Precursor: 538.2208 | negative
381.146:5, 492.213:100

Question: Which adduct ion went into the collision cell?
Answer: [M+HCOO]-
Question: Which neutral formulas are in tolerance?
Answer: C28H27N7O2 (-0.1 ppm), C17H38ClFN5O6P (-1.3 ppm), C20H36F4NO6P (+1.9 ppm), C24H36Cl2F3N3 (-2.5 ppm), C17H37F2N5O5S2 (+4.4 ppm); 114 CHNOPSFCl formulas within 5 ppm
Question: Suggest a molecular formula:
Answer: C28H27N7O2
Question: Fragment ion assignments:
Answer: 492.213 C28H26N7O2-; 381.146 C22H17N6O-
Question: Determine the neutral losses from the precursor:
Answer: CH2O2 (formic acid from the adduct) to 492.213
Question: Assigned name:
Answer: JNK-IN-7
Question: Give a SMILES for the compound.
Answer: CN(C)CC=CC(=O)Nc1cccc(C(=O)Nc2ccc(Nc3nccc(-c4cccnc4)n3)cc2)c1
Question: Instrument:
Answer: Orbitrap ID-X
Question: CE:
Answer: NCE 20%
